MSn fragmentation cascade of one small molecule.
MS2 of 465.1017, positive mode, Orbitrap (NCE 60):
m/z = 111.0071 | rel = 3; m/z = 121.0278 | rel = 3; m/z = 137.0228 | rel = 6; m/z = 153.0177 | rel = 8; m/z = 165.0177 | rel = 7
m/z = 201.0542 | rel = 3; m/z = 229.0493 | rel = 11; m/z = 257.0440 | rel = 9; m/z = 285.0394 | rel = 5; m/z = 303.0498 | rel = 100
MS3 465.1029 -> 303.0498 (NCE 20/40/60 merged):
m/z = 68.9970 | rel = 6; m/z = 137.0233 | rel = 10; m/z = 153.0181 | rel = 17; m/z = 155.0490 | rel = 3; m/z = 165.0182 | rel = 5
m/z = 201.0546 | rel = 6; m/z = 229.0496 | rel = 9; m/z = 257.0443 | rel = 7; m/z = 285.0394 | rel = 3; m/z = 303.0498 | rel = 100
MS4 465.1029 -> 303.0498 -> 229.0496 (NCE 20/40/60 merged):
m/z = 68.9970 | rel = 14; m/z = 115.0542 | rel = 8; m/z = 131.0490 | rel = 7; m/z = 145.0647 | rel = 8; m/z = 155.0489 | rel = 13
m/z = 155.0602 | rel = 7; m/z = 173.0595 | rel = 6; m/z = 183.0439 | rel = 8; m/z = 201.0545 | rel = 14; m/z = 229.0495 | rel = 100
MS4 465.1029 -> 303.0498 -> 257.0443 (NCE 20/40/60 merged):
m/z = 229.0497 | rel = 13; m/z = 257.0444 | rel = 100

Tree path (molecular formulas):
C21H21O12+ -(C6H10O5)-> C15H11O7+ -(CH2O2)-> C14H9O5+
{"adduct": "[M+H]+", "formula": "C21H20O12", "smiles": "O=c1c(O)c(-c2ccc(O)c(O)c2)oc2cc(OC3OC(CO)C(O)C(O)C3O)cc(O)c12", "name": "Quercimeritrin", "reported_from": "Salix purpurea, Salix pentandroides, among others"}
